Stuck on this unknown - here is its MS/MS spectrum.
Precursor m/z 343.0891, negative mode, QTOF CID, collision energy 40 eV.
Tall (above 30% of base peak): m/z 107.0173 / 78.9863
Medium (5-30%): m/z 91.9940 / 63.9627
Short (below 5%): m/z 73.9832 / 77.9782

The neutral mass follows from [M-H]- as 343.0891 + 1.0073 = 344.0964 Da.
Formula: C15H21ClN2O3S, +0.7 ppm, RDBE 6 (one of 95 candidates at 10 ppm).
My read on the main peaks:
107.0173 C3H7O2S-, loss of C12H13ClN2O
91.9940 C2H4O2S-, loss of C13H16ClN2O
78.9863 CH3O2S-, loss of C14H17ClN2O
73.9832 C2H2OS-, loss of C13H18ClN2O2
63.9627 O2S-, loss of C15H20ClN2O
Explained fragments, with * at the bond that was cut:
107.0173 *C(C)S(C)(=O)=O
78.9863 *S(C)(=O)=O
The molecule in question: N-[1-(2-chlorophenyl)piperidin-3-yl]-2-methanesulfonylpropanamide (C15H21ClN2O3S), SMILES CC(C(=O)NC1CCCN(c2ccccc2Cl)C1)S(C)(=O)=O.
